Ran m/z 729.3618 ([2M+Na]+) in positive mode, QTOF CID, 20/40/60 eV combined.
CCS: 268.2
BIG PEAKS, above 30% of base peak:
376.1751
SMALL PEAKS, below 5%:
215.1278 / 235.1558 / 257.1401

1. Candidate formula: C19H23N5O2
2. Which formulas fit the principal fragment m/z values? 376.1751 C19H23N5NaO2+, 235.1558 C12H19N4O+
3. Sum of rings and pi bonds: 11
4. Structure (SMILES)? c1(C(C)C)nc(C2CCCCN2C(=O)COc2ccccc2C#N)n[nH]1
